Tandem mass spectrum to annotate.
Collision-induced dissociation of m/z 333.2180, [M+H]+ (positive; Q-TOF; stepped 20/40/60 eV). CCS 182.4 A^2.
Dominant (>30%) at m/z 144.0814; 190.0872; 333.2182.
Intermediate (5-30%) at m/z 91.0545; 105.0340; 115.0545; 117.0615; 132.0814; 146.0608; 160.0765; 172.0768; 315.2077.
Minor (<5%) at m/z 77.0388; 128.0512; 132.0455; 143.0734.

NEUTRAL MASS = 332.2100
PRECURSOR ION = C19H29N2O3+
FRAGMENTS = 190.0872 C11H12NO2+; 160.0765 C10H10NO+; 144.0814 C10H10N+
DIAGNOSTIC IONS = 105.0340 = benzoyl, 77.0388 = phenyl
FORMULA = C19H28N2O3
RDBE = 7
GROUPS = amide, alcohol, aniline nitrogen, benzene ring, morpholine
NAME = N-(1-cyclopentyl-3-hydroxypropyl)-2-(morpholin-4-yl)benzamide
SMILES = N1(c2ccccc2C(=O)NC(CCO)C2CCCC2)CCOCC1
